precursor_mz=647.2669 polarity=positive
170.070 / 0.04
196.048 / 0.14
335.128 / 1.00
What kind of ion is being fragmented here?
[2M+Na]+
Exact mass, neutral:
312.1386
What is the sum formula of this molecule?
C17H17FN4O
For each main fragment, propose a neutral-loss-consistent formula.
335.128 C17H17FN4NaO+; 196.048 C9H7N3NaO+
Assigned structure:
O=C(NCCc1ccccc1F)NCc1cn2ccccc2n1
What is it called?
1-[2-(2-fluorophenyl)ethyl]-3-({imidazo[1,2-a]pyridin-2-yl}methyl)urea
Which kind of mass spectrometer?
Bruker timsTOF Pro 2
Collision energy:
40 eV
CCS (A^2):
243.3
